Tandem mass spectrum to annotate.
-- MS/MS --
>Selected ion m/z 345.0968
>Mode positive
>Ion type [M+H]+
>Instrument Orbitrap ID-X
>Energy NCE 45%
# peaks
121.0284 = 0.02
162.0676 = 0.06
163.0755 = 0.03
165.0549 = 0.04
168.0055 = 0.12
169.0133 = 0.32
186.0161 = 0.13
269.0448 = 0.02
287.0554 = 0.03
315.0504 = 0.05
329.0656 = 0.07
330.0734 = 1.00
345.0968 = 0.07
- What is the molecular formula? C18H16O7
- What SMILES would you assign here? COc1ccc(-c2cc(=O)c3c(O)c(OC)c(O)cc3o2)cc1OC
- Best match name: Eupatilin
- Where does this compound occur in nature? Chrysanthemum indicum, Artemisia argyi, Centaurea cuneifolia, Artemisia ludoviciana, among others
